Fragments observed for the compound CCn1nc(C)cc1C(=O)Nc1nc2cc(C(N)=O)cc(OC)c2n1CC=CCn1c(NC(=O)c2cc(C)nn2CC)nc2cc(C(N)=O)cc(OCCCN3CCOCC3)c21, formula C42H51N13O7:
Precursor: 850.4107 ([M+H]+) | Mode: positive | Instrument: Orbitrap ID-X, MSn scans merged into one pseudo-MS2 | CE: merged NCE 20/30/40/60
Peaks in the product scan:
large [30-100%]: 100.0757; 128.1070; 137.0709
medium [5-30%]: 56.0495; 98.0599; 109.0396; 126.0913; 127.0501
